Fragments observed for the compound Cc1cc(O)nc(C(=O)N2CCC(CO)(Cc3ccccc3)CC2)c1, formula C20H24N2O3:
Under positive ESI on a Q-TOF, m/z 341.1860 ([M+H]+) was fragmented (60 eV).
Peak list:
**LARGE (above 30% of base peak)** 108.045
**MEDIUM (5-30%)** 80.050,91.055
**SMALL (below 5%)** 117.071,126.056,128.062,129.070,136.040,188.145
CCS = 182.7
